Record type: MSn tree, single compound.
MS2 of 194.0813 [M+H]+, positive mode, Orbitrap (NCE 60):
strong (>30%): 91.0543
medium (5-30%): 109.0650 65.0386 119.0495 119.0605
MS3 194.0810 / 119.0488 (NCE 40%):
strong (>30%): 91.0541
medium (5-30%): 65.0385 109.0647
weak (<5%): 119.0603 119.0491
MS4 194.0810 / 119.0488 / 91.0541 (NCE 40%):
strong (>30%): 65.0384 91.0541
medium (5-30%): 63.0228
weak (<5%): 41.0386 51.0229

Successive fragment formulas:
C10H12NO3+, minus C2H5NO2 gives C8H7O+, minus CO gives C7H7+
Q: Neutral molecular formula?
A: C10H11NO3
Q: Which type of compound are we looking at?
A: Organic acids and derivatives > Carboxylic acids and derivatives
Q: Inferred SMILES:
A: Cc1cccc(C(=O)NCC(=O)O)c1
Q: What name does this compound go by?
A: 3-Methylhippuric acid
